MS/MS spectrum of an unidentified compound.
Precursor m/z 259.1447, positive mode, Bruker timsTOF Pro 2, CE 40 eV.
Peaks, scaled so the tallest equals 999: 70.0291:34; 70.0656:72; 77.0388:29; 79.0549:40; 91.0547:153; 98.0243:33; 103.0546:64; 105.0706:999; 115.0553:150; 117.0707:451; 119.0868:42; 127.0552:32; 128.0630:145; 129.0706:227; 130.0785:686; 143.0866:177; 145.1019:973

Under [M+H-NH3]+, neutral M equals 259.1447 + 16.0193 = 275.1640 Da.
For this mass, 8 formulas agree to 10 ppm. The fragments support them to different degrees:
C8H21N9S -0.3 ppm, 31%
C12H22FN3O3 -2.0 ppm, 33%
C15H21N3O2 +2.2 ppm, 100%
C8H18FN9O +7.8 ppm, 98%
Since C15H21N3O2 explains more fragment intensity than any rival, it was chosen (+2.2 ppm, RDBE 7).
Observed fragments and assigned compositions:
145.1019 C11H13+, loss of C4H6N2O2
143.0866 C11H11+, loss of C4H8N2O2
130.0785 C10H10+, loss of C5H9N2O2
129.0706 C10H9+, loss of C5H10N2O2
117.0707 C9H9+, loss of C6H10N2O2
105.0706 C8H9+, loss of C7H10N2O2
91.0547 C7H7+, loss of C8H12N2O2; benzyl/tropylium
Annotated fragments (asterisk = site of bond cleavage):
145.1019 *CCCC(*)c1cccc(C)c1
143.0866 *CCCC(*)c1cccc(C)c1
130.0785 *CCC(*)c1cccc(C)c1
129.0706 *CCC(*)c1cccc(C)c1
Record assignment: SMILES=Cc1cccc(C2CCCN2C(=O)CCNC(N)=O)c1; formula=C15H21N3O2
